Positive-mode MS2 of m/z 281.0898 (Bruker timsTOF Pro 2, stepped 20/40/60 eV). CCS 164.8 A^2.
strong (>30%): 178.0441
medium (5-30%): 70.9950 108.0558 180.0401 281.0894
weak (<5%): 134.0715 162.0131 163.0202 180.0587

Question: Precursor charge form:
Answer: [M+H]+
Question: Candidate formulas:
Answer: C12H16N4S2 (+3.2 ppm), C10H18FN2O2PS (+5.2 ppm), C14H14F2N2S (-7.3 ppm); 35 CHNOPSFCl formulas within 10 ppm
Question: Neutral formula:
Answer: C12H16N4S2
Question: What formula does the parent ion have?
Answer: C12H17N4S2+
Question: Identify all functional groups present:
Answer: tertiary amine; thioether; pyrazole; thiazole
Question: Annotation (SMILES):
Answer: c1(-c2nc(CN3CCSCC3)cs2)cnn(C)c1
Question: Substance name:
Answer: 4-{[2-(1-methyl-1H-pyrazol-4-yl)-1,3-thiazol-4-yl]methyl}thiomorpholine
